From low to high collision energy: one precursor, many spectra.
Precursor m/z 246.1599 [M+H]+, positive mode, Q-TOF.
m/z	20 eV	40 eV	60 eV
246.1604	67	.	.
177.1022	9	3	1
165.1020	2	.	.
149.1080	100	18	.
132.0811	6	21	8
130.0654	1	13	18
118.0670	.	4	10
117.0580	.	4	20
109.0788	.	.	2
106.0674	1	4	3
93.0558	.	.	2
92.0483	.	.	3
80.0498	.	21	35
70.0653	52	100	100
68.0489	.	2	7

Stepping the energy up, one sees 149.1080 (C9H13N2+) lose its lead to 70.0653 (C4H8N+).
fragments	149.1080 C9H13N2+, 132.0811 C9H10N+, 130.0654 C9H8N+, 118.0670 C8H8N+, 117.0580 C8H7N+, 80.0498 C5H6N+, 70.0653 C4H8N+
formula	C14H19N3O
smiles	O=C(C1CCCN1)N1CCCC1c1cccnc1
